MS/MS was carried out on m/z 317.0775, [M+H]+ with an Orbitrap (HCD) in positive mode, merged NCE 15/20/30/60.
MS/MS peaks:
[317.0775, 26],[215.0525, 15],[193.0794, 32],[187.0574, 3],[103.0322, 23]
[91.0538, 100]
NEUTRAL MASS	316.0704
PRECURSOR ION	C16H17N2OS2+
FRAGMENTS	193.0794 C10H13N2S+; 103.0322 C3H7N2S+; 91.0538 C7H7+
DIAGNOSTIC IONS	91.0538 = benzyl/tropylium
FORMULA	C16H16N2OS2
RDBE	10
GROUPS	amide; thioether; benzene ring; thiophene
SMILES	O=C(Cc1cccs1)N1CCN=C1SCc1ccccc1
